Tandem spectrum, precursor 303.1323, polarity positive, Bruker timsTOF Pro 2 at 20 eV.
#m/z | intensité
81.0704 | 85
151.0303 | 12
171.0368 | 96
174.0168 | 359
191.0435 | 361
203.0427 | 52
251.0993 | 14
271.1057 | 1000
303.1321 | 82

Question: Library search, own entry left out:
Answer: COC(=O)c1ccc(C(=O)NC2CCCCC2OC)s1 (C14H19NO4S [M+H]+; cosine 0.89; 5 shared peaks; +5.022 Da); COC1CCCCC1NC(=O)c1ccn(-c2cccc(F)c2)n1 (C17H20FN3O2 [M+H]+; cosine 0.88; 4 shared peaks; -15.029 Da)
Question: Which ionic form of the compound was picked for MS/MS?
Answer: [M+H]+
Question: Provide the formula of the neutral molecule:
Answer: C14H17F3N2O2
Question: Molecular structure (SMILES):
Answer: COC1CCCC(NC(=O)c2cccnc2C(F)(F)F)C1
